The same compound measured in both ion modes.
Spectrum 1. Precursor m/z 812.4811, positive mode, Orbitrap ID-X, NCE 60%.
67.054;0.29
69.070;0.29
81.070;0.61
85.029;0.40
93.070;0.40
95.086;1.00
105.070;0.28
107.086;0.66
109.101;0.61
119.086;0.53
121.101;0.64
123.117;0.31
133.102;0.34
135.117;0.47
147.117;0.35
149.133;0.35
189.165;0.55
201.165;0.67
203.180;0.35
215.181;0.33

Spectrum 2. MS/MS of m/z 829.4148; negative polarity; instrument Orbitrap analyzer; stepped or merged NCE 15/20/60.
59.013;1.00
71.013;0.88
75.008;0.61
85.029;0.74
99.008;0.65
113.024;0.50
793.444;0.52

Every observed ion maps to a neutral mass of 794.4473 from 812.4811 as [M+NH4]+; 794.4454 from 829.4148 as [M+Cl]-.
Give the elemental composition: C42H66O14. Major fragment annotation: from the [M+NH4]+ precursor, 201.165 C15H21+, 121.101 C9H13+, 107.086 C8H11+, 95.086 C7H11+, 81.070 C6H9+. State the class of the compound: Prenol lipids. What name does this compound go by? Zingibroside R1. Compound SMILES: CC1(C)CCC2(C(=O)O)CCC3(C)C(=CCC4C5(C)CCC(OC6OC(C(=O)O)C(O)C(O)C6OC6OC(CO)C(O)C(O)C6O)C(C)(C)C5CCC43C)C2C1.
